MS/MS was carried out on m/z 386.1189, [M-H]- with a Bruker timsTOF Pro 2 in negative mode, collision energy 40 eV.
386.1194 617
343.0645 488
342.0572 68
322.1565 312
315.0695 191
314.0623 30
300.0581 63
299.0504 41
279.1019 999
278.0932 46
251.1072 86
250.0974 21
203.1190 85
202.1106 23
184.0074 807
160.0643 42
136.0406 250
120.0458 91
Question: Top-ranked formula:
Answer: C19H21N3O4S
Question: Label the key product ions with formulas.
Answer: 343.0645 C16H13N3O4S-, 342.0572 C16H12N3O4S-, 299.0504 C15H11N2O3S-, 203.1190 C12H15N2O-, 184.0074 C7H6NO3S-, 160.0643 C9H8N2O-, 120.0458 C7H6NO-
Question: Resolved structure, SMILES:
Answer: CCCN1C(=O)CCc2cc(NS(=O)(=O)c3ccc(C(N)=O)cc3)ccc21
Question: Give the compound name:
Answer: 4-[(2-oxo-1-propyl-1,2,3,4-tetrahydroquinolin-6-yl)sulfamoyl]benzamide
